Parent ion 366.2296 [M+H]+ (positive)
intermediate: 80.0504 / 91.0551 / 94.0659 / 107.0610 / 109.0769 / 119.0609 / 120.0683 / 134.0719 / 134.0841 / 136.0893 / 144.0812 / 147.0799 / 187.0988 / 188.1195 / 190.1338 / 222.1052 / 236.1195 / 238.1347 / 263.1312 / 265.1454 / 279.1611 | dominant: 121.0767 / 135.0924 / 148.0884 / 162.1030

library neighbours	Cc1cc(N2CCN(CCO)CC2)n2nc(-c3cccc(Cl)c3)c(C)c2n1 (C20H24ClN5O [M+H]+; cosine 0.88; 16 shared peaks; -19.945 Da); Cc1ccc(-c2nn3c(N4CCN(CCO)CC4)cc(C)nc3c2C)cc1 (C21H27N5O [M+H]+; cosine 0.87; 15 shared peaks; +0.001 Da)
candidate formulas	C21H27N5O (+2.1 ppm), C21H35NS2 (+3.4 ppm), C13H31N7O3S (+3.9 ppm), C16H33FN3O3P (-5.6 ppm); 24 CHNOPSFCl formulas within 10 ppm
formula	C21H27N5O
fragments	279.1611 C17H19N4+, 148.0884 C8H10N3+, 91.0551 C7H7+
smiles	Cc1cccc(-c2nn3c(N4CCN(CCO)CC4)cc(C)nc3c2C)c1
name	2-{4-[3,5-dimethyl-2-(3-methylphenyl)pyrazolo[1,5-a]pyrimidin-7-yl]piperazin-1-yl}ethan-1-ol
instrument	Bruker timsTOF Pro 2
collision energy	60 eV
ccs	197.6
